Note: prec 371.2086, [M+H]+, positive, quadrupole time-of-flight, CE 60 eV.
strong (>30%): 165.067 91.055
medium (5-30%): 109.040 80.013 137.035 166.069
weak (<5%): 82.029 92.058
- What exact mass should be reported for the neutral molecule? 370.2005
- Parent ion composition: C20H27N4O3+
- Fragment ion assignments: 165.067 C8H9N2O2+, 109.040 C5H5N2O+, 91.055 C7H7+
- What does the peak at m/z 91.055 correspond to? C7H7+
- Which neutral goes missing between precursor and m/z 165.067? C12H18N2O
- Fingerprint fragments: 91.055 = benzyl/tropylium
- What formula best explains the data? C20H26N4O3
- Degree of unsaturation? 10
- What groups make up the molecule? amide; tertiary amine; benzene ring; morpholine; pyrazole
- Can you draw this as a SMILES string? Cc1c(C(=O)NCC2CN(Cc3ccccc3)CCO2)nn2c1OCCC2
- Name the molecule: N-[(4-benzylmorpholin-2-yl)methyl]-3-methyl-5H,6H,7H-pyrazolo[3,2-b][1,3]oxazine-2-carboxamide
